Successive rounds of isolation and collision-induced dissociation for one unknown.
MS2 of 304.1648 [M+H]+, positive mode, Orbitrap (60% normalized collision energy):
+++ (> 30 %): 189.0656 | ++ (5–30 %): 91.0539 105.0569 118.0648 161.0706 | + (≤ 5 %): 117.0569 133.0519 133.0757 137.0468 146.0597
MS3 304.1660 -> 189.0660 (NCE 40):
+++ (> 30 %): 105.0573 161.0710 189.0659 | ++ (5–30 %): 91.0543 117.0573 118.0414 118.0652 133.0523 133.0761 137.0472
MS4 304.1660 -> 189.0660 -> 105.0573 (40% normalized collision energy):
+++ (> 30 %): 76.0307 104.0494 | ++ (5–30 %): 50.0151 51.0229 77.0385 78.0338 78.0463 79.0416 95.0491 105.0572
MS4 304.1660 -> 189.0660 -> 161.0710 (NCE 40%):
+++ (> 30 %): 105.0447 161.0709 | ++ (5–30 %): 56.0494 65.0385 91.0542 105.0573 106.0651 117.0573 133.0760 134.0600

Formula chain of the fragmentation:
C16H22N3O3+ -(C6H13NO)-> C10H9N2O2+ -(C3H2NO2)-> C7H7N+
C16H22N3O3+ -(C6H13NO)-> C10H9N2O2+ -(CO)-> C9H9N2O+
Elemental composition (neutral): C16H21N3O3
Structure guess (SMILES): C1CN(c2ccc(C(=O)N3CCOCCC3C)cc2)C(=O)N1
